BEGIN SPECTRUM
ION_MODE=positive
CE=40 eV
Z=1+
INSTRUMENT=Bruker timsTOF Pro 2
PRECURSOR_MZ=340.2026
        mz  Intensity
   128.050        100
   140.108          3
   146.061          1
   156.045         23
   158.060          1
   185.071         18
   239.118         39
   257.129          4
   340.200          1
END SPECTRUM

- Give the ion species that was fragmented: [M+H]+
- Computed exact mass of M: 339.1947
- Precursor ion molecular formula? C20H26N3O2+
- Propose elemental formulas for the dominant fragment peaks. 239.118 C15H15N2O+; 156.045 C10H6NO+; 128.050 C9H6N+
- formula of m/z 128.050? C9H6N+
- Product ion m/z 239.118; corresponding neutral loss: C5H11NO
- Molecular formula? C20H25N3O2
- Anyone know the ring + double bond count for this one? 10
- Notes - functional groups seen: amide; tertiary amine; benzene ring; pyridine; piperidine; morpholine
- Elucidated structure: CC1CN(C2CCN(C(=O)c3nccc4ccccc34)CC2)CCO1
- Record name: 1-[4-(2-methylmorpholin-4-yl)piperidine-1-carbonyl]isoquinoline
